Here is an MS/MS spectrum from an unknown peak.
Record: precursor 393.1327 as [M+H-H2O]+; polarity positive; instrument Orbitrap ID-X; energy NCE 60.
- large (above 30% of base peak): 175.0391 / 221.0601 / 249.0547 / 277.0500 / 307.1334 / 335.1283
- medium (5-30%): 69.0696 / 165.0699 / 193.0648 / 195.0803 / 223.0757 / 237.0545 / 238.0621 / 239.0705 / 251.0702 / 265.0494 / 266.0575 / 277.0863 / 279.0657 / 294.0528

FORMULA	C23H22O7
NAME	Usararotenoid C
SMILES	COc1ccc2c(c1CC=C(C)C)OC1COc3cc4c(cc3C1(O)C2=O)OCO4
